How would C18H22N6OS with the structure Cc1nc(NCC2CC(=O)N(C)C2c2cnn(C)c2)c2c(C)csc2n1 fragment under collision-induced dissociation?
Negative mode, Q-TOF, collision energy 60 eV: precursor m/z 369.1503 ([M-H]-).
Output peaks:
91.0295;0.06 = C5H3N2-
106.0534;0.06 = C6H6N2-
121.0766;0.06 = C7H9N2-
134.0479;0.04
136.0102;0.12
137.0248;0.11
178.0435;1.00 = C8H8N3S-
179.0416;0.02
179.0520;0.07
202.0477;0.06
Collision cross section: 184.6
